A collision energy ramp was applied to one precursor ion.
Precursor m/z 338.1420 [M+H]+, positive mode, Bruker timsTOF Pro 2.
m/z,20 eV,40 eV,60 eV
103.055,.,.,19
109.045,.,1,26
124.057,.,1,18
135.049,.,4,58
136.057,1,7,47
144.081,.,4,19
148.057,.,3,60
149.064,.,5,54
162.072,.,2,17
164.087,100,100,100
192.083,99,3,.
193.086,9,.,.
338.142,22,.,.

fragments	192.083 C11H11FNO+; 164.087 C10H11FN+; 162.072 C10H9FN+; 149.064 C9H8FN+; 148.057 C9H7FN+; 144.081 C10H10N+; 136.057 C8H7FN+; 135.049 C8H6FN+
formula	C18H16FN5O
smiles	CC(C(=O)N1CCc2ccc(F)cc21)n1nnc(-c2ccccc2)n1
